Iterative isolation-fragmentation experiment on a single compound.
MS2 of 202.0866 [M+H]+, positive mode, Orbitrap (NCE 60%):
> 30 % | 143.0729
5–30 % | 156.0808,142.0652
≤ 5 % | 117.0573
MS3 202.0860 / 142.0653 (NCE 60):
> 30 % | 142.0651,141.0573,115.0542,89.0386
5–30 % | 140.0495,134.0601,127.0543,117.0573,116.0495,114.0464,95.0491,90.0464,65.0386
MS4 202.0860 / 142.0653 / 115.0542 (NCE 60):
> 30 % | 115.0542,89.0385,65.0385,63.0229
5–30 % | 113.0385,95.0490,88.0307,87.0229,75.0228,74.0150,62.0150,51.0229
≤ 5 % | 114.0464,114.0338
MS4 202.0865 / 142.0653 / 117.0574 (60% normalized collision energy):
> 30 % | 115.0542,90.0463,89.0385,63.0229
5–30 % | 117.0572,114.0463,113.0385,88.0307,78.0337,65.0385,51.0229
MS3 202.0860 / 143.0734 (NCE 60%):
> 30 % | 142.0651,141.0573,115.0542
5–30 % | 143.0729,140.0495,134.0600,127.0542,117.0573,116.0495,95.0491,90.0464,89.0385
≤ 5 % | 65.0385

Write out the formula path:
C12H12NO2+, minus C2H4O2 gives C10H8N+, minus CHN gives C9H7+
C12H12NO2+, minus C2H4O2 gives C10H8N+, minus C2H gives C8H7N+
C12H12NO2+, minus C2H3O2 gives C10H9N+
1. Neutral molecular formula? C12H11NO2
2. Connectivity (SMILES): c12cccnc1cc(CCC(=O)O)cc2
3. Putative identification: 3-(quinolin-7-yl)propanoic acid
